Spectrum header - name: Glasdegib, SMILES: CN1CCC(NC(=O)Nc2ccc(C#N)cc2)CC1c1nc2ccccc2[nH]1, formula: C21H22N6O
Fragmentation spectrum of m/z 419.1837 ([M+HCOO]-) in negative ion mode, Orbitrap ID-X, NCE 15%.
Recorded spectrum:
- 373.176 | 100
- 255.124 | 5 (C14H15N4O-)
- 229.145 | 13 (C13H17N4-)
